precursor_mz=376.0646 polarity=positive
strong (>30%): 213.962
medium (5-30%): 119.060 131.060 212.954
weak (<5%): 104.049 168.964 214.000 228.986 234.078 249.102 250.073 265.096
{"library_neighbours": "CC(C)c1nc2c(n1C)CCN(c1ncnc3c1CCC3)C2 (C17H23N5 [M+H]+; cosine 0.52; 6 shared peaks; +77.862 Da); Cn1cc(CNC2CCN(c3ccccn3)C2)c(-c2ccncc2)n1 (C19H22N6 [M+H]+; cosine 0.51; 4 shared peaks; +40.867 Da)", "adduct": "[M+H]+", "formula": "C17H18BrN3O2", "rdbe": "10", "smiles": "COc1cc(Br)cc(CNCc2nc3ccccc3[nH]2)c1OC", "instrument": "Orbitrap ID-X", "collision_energy": "NCE 60%"}
